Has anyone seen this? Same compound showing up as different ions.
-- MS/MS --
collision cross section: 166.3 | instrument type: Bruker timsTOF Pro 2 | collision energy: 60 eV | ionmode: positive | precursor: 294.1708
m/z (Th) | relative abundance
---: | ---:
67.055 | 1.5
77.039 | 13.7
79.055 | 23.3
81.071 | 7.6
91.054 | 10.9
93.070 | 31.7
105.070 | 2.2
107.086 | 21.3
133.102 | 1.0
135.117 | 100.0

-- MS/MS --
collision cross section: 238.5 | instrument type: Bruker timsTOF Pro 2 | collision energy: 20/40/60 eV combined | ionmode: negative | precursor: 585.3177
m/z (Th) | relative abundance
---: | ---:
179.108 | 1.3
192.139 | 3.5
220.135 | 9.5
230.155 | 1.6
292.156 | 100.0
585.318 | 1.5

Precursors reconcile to 293.1635 from 294.1708 as [M+H]+; 293.1625 from 585.3177 as [2M-H]-.
{"formula": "C16H23NO4", "fragments": "from the [M+H]+ precursor, 135.117 C10H15+, 107.086 C8H11+, 93.070 C7H9+, 81.071 C6H9+, 79.055 C6H7+", "smiles": "C1C2CC3CC1CC(C(=O)N1CC(O)CC1C(=O)O)(C3)C2"}
